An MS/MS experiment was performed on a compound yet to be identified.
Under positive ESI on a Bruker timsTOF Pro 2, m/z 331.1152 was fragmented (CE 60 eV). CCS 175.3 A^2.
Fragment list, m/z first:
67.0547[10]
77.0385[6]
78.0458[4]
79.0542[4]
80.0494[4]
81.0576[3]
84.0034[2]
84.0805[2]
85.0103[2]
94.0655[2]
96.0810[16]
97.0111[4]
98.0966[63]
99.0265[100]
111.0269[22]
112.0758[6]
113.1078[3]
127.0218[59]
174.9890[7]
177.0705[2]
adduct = [M+H]+
formula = C14H22N2O3S2
smiles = CC(=O)N1CCC(CNS(=O)(=O)c2cc(C)c(C)s2)CC1
